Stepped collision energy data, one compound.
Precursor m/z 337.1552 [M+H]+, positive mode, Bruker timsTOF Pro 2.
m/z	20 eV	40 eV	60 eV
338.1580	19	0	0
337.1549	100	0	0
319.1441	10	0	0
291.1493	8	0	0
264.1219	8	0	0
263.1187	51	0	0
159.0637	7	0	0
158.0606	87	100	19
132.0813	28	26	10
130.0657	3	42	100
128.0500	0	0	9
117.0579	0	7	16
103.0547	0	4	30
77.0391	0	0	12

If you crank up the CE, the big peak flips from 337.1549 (C20H21N2O3+) to 130.0657 (C9H8N+).
formula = C20H20N2O3
smiles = C(c1ccc(NC(=O)c2cccc3c2ccn3C)cc1)C(C)C(=O)O
